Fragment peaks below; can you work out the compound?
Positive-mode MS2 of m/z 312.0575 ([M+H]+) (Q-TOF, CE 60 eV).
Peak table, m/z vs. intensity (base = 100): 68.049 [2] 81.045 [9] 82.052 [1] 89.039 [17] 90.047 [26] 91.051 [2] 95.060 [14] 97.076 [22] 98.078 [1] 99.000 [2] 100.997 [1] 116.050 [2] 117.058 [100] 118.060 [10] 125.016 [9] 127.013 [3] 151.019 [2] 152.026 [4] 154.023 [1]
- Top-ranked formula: C13H14ClN3O2S
- Give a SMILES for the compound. Cc1cnn(C)c1S(=O)(=O)N1Cc2ccc(Cl)cc2C1
